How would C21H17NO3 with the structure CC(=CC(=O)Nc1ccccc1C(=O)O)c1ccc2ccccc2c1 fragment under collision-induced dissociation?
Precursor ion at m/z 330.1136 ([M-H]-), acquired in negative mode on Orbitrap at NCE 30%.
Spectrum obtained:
30-100%: 136.0401 [C7H6NO2-] | 5-30%: 92.0502 [C6H6N-], 193.0655 [C14H9O-] | 0-5%: 158.0609 [C10H8NO-]
